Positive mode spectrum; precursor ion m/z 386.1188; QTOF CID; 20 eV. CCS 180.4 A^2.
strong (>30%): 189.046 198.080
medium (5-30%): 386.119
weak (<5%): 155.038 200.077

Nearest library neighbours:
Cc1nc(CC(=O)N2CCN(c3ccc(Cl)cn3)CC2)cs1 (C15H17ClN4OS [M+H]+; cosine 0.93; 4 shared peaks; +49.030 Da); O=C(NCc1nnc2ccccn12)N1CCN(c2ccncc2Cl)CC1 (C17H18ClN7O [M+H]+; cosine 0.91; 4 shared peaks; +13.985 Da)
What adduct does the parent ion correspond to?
[M+H]+
Proposed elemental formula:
C19H17ClFN5O
Fragment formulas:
155.038 C7H8ClN2+
Putative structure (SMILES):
O=C(c1c[nH]nc1-c1ccccc1F)N1CCN(c2ncccc2Cl)CC1
